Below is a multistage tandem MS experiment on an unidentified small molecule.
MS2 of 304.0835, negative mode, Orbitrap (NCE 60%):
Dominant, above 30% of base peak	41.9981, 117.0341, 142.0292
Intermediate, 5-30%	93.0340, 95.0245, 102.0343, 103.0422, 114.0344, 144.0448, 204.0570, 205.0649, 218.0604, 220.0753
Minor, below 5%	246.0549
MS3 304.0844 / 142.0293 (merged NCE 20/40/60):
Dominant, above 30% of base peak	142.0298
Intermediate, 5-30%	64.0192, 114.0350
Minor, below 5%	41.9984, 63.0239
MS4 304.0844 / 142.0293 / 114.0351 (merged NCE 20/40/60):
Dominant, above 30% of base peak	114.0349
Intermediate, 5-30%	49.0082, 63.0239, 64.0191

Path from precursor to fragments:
C16H10N5O2-, minus C7H6N4O gives C9H4NO-, minus CO gives C8H4N-
adduct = [M-H]-
formula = C16H11N5O2
smiles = [nH]1nnc(-c2cccc(NC(=O)c3cc4ccccc4o3)c2)n1
